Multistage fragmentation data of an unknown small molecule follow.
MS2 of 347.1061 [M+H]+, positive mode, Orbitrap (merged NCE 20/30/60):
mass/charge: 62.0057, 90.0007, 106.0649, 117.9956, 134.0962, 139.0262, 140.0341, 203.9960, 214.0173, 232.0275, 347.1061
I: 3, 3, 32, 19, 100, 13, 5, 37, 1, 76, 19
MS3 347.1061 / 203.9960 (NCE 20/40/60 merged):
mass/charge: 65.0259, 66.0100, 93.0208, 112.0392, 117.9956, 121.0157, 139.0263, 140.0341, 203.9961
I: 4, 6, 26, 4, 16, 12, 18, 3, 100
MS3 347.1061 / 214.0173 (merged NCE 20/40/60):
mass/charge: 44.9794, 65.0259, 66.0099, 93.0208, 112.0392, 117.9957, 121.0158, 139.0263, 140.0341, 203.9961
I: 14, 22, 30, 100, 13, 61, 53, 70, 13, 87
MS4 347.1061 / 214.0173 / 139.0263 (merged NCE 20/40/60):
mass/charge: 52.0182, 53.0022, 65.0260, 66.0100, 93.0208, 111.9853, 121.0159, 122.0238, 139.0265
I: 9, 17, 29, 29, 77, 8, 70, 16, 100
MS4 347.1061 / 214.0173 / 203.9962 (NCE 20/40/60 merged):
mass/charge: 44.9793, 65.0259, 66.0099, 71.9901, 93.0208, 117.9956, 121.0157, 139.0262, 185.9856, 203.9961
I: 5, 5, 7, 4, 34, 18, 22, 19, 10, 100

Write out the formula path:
C17H19N2O4S+, minus C9H11N gives C8H8NO4S+
- Neutral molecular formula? C17H18N2O4S
- Structure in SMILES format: CCS(=O)(=O)c1c[nH]c(=O)c(C(=O)N2CCCc3ccccc32)c1
